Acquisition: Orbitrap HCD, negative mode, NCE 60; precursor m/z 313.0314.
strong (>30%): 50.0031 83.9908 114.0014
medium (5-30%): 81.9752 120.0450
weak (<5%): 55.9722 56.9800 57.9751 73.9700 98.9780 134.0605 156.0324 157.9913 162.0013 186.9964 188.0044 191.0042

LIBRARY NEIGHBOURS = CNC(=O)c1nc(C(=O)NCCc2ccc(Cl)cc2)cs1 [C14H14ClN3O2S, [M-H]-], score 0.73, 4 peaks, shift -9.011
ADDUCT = [M-H]-
FORMULA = C12H14N2O4S2
FRAGMENTS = 120.0450 C7H6NO-; 114.0014 C4H4NOS-; 83.9908 C3H2NS-; 81.9752 C3NS-
SMILES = CCN(c1cccc(O)c1)S(=O)(=O)c1csnc1OC
